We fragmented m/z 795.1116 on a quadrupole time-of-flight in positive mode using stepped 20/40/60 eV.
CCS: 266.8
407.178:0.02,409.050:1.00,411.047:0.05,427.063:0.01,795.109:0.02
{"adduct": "[2M+Na]+", "neutral_mass": "386.0604", "formula": "C18H15ClN4O2S", "precursor_ion": "C36H30Cl2N8NaO4S2+"}
